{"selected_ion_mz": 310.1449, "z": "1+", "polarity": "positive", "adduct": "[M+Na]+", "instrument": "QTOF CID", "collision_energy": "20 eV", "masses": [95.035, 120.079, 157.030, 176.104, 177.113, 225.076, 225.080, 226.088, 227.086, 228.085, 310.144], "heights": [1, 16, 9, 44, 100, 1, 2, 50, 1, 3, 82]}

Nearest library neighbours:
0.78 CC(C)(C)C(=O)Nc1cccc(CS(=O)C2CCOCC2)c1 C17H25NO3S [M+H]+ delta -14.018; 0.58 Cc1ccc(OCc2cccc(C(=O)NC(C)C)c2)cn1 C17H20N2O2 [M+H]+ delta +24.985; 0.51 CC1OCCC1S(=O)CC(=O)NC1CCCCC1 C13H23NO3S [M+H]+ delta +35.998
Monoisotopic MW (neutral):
287.1555
Which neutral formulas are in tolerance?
C12H19F2N5O (-0.3 ppm), C14H25NO3S (+0.6 ppm), C14H23ClFN3 (-2.7 ppm); 13 CHNOPSFCl formulas within 10 ppm
Composition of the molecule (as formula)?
C14H25NO3S
Fragment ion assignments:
226.088 C9H17NNaO2S+, 177.113 C9H16NNaO+, 176.104 C9H15NNaO+, 157.030 C5H10NaO2S+, 120.079 C6H11NNa+
Name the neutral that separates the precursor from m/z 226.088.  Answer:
C5H8O
Candidate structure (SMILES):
CC1OCCC1S(=O)C(C)C(=O)NC1CCCCC1
Name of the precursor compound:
N-cyclohexyl-2-[(2-methyloxolan-3-yl)sulfinyl]propanamide
